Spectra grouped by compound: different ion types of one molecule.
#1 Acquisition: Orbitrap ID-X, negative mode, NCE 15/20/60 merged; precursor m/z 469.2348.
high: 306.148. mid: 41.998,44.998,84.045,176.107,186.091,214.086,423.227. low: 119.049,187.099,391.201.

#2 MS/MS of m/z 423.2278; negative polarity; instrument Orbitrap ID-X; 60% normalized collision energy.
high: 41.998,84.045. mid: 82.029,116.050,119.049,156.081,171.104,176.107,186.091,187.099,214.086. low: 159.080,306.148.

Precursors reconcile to 424.2366 from 469.2348 as [M+HCOO]-, 424.2351 from 423.2278 as [M-H]-.
Determine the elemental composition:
C25H32N2O4
Can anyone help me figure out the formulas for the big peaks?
from the [M-H]- precursor, 186.091 C12H12NO-, 176.107 C11H14NO-, 156.081 C11H10N-, 84.045 C4H6NO-, 41.998 CNO-
Elucidated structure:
COC(=O)CCCNC(=O)C(Cc1ccccc1)NC(=O)c1ccc(C(C)(C)C)cc1
